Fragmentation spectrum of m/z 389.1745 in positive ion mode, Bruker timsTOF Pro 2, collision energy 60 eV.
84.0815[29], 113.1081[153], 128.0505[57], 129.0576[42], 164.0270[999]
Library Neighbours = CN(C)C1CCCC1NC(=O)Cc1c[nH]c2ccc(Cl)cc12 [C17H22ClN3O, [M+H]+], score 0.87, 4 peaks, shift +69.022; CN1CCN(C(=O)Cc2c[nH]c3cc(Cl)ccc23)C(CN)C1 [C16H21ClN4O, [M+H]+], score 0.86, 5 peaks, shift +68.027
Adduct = [M+H]+
Formula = C20H25ClN4O2
Precursor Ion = C20H26ClN4O2+
Fragments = 164.0270 C9H7ClN+, 128.0505 C9H6N+, 113.1081 C6H13N2+
Smiles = CC(C(=O)NC1CC1)N1CCN(C(=O)Cc2c[nH]c3ccc(Cl)cc23)CC1
Name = 2-{4-[2-(5-chloro-1H-indol-3-yl)acetyl]piperazin-1-yl}-N-cyclopropylpropanamide
